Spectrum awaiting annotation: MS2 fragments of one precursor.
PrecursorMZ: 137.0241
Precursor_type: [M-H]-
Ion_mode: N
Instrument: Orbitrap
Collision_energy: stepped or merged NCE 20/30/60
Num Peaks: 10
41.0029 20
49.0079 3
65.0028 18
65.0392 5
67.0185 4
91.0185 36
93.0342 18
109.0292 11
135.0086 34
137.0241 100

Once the [M-H]- adduct is accounted for, M = 137.0241 + 1.0073 = 138.0314 Da.
Candidates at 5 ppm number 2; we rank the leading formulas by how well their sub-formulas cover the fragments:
C7H6O3 -2.3 ppm, 100%
C5H8F2S -0.7 ppm, 26%
In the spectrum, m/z 91.0185 is attributed to C6H3O- from C7H6O3, which C5H8F2S cannot reproduce.
C7H6O3 (-2.3 ppm, RDBE 5) gives the best fit to the product ions.
Key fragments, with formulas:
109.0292 C6H5O2-, loss of carbon monoxide (CO)
93.0342 C6H5O-, loss of CO2
91.0185 C6H3O-, loss of CH2O2
65.0392 C5H5-, loss of C2O3
Cleaved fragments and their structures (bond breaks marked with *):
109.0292 *c1ccc(O)cc1O
Identification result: 2,4-DIHYDROXYBENZALDEHYDE (C7H6O3) with SMILES O=Cc1ccc(O)cc1O.
NP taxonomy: Shikimates and Phenylpropanoids / Phenolic acids (C6-C1) / Simple phenolic acids
